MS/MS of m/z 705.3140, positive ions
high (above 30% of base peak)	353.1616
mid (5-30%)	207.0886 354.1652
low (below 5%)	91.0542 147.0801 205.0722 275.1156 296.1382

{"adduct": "[2M+H]+", "formula": "C19H20N4O3", "fragments": "353.1616 C19H21N4O3+; 275.1156 C13H15N4O3+; 207.0886 C9H11N4O2+; 147.0801 C10H11O+; 91.0542 C7H7+", "smiles": "Cn1c(=O)c2cc(NC(=O)CCCc3ccccc3)cnc2n(C)c1=O", "instrument": "Bruker timsTOF Pro 2", "collision_energy": "60 eV", "ccs": "252.2"}
